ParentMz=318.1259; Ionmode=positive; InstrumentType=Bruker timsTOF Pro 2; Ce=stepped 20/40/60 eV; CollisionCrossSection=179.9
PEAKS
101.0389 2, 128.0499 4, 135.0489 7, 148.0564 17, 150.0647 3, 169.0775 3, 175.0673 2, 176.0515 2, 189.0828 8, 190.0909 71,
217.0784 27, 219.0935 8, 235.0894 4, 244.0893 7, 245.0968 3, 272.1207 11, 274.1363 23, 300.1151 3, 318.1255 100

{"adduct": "[M+H]+", "neutral_mass": "317.1176", "fragments": "274.1363 C15H17FN3O+; 272.1207 C15H15FN3O+; 217.0784 C12H10FN2O+; 190.0909 C11H11FN2+; 148.0564 C9H7FN+", "formula": "C16H16FN3O3", "rdbe": "10", "name": "1-[4-(3,5-dimethyl-1H-pyrazol-1-yl)-3-fluorobenzamido]cyclopropane-1-carboxylic acid", "smiles": "Cc1cc(C)n(-c2ccc(C(=O)NC3(C(=O)O)CC3)cc2F)n1"}
